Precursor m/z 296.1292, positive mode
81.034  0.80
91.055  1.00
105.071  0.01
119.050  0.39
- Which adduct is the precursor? [M+H]+
- Candidate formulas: C13H20F3NOS (+0.5 ppm), C18H17NO3 (+3.7 ppm), C12H19F2NO5 (-4.1 ppm), C13H23F2NS2 (-7.0 ppm); 26 CHNOPSFCl formulas within 10 ppm
- Give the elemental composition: C18H17NO3
- Can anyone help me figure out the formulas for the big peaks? 119.050 C8H7O+; 91.055 C7H7+; 81.034 C5H5O+
- Lost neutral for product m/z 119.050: C10H11NO2
- Which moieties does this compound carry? amide; benzene ring; furan
- Compound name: N,N-bis[(furan-2-yl)methyl]-4-methylbenzamide
- Report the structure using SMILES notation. Cc1ccc(C(=O)N(Cc2ccco2)Cc2ccco2)cc1
- MS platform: Bruker timsTOF Pro 2
- Collision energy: 60 eV
- CCS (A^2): 167.0
